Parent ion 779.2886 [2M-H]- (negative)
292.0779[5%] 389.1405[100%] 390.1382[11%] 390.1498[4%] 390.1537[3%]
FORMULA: C17H22N6O3S
INSTRUMENT: Bruker timsTOF Pro 2
COLLISION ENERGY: 40 eV
CCS: 263.1
